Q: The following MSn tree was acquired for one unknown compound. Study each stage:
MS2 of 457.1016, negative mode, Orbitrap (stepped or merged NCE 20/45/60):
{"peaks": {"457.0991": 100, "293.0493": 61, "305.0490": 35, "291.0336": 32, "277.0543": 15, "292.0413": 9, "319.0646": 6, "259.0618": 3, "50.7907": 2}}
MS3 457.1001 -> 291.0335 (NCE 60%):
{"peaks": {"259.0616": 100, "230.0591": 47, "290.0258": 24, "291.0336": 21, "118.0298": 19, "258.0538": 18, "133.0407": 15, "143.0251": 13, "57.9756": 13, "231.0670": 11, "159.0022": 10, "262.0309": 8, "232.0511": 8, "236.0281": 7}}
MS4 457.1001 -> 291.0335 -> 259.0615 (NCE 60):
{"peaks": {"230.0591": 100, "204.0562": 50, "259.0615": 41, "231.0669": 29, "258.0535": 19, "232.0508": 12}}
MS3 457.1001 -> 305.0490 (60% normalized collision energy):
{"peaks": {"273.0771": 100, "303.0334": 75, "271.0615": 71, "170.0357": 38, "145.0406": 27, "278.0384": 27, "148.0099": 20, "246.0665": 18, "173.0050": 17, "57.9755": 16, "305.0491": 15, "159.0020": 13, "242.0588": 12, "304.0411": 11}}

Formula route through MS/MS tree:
C21H21N4O4S2- -(C6H14O3S)-> C15H7N4OS- -(S)-> C15H7N4O-
C21H21N4O4S2- -(C5H12O3S)-> C16H9N4OS-
adduct: [M-H]-
formula: C21H22N4O4S2
class: Diazanaphthalenes / Benzodiazines
smiles: CC(C)(C)S(=O)(=O)c1cc2c(Nc3ccc4scnc4c3)ncnc2cc1OCCO
name: RIP2 kinase inhibitor 1
